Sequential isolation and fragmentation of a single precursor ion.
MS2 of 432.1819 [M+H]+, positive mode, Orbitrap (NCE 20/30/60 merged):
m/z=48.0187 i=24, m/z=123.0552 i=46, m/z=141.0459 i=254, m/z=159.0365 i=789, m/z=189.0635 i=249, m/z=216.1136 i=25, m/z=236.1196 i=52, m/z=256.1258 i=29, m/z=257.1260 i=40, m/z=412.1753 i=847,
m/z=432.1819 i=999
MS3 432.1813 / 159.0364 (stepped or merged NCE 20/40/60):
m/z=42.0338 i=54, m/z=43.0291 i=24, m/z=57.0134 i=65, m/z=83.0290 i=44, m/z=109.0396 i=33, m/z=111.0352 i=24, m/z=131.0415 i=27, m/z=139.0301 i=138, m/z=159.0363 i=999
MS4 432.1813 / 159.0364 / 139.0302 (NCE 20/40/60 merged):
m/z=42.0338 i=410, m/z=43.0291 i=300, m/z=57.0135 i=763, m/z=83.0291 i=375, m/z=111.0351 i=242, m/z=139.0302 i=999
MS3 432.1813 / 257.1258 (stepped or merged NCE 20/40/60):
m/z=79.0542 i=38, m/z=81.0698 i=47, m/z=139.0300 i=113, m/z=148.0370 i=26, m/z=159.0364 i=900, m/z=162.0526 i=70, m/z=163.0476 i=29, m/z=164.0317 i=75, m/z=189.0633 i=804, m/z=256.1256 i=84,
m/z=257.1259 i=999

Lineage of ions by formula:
C19H23F5N5O+, minus C13H18F3N3 gives C6H5F2N2O+, minus FH gives C6H4FN2O+
C19H23F5N5O+, minus C6H7F2N3O gives C13H16F3N2+
{"formula": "C19H22F5N5O", "smiles": "O=C(c1cn(C)nc1C(F)F)N1CCC(CN(C)c2cc(C(F)(F)F)ccn2)CC1"}
